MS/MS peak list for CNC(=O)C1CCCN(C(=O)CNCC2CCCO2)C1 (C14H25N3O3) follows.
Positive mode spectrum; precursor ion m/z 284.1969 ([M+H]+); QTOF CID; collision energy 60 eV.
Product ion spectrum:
"MZ","Abund %","annotation"
"84.082","100","C5H10N+"
"114.092","39","C6H12NO+"
"70.066","31","C4H8N+"
"112.076","20","C6H10NO+"
"96.081","20","C6H10N+"
"80.050","13","C5H6N+"
"85.065","11","C5H9O+"
"83.050","11","C5H7O+"
"81.058","10","C5H7N+"
"143.119","6","C7H15N2O+"
"94.066","5","C6H8N+"
"82.066","5","C5H8N+"
"83.074","4","C5H9N+"
"100.075","4","C5H10NO+"
"68.051","4","C4H6N+"
"125.109","3","C7H13N2+"
"86.061","2","C4H8NO+"
Ion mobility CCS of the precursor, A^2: 167.8
